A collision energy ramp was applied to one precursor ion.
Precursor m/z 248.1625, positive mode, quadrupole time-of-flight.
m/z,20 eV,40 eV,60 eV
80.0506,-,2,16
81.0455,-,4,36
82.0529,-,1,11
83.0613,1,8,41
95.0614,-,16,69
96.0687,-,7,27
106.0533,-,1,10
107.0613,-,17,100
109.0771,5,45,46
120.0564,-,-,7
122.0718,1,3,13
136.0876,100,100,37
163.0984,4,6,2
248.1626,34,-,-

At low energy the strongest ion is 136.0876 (C7H10N3+), but at high energy 107.0613 (C6H7N2+) outgrows it.
ADDUCT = [M+H]+
FRAGMENTS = 136.0876 C7H10N3+; 122.0718 C6H8N3+; 109.0771 C6H9N2+; 107.0613 C6H7N2+; 96.0687 C5H8N2+; 95.0614 C5H7N2+; 83.0613 C4H7N2+; 82.0529 C4H6N2+
FORMULA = C11H17N7
SMILES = CCCn1nnnc1CN1CCn2ccnc2C1
